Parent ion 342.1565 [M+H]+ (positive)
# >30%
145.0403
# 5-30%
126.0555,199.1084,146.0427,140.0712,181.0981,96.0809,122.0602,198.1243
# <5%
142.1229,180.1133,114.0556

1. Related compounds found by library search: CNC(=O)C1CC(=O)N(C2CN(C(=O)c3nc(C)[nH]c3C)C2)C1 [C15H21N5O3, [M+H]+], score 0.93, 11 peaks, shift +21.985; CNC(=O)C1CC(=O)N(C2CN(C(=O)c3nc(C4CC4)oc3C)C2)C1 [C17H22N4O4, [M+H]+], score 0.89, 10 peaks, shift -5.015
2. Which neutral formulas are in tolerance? C17H19N5O3 (+1.3 ppm), C12H22F3N5OS (-1.4 ppm), C16H24ClN3O3 (-4.1 ppm), C11H24ClN5O5 (+7.7 ppm); 44 CHNOPSFCl formulas within 10 ppm
3. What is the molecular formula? C17H19N5O3
4. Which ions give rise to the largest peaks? 198.1243 C9H16N3O2+; 181.0981 C9H13N2O2+; 180.1133 C9H14N3O+; 145.0403 C8H5N2O+; 140.0712 C7H10NO2+; 126.0555 C6H8NO2+; 122.0602 C7H8NO+; 96.0809 C6H10N+
5. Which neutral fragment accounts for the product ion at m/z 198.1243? C8H4N2O
6. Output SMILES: CNC(=O)C1CC(=O)N(C2CN(C(=O)c3c[nH]c4cccnc34)C2)C1
7. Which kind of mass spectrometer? Bruker timsTOF Pro 2
8. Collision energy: 40 eV
9. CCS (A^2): 180.4
